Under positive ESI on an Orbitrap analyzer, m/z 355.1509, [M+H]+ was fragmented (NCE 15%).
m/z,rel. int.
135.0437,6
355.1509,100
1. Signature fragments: 135.0437 = methylenedioxybenzyl or methoxybenzoyl
2. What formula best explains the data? C17H18N6O3
3. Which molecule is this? N~2~-(1,3-benzodioxol-5-ylmethyl)-N~4~-(2-methoxyethyl)pteridine-2,4-diamine
4. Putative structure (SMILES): COCCNc1nc(NCc2ccc3c(c2)OCO3)nc2nccnc12
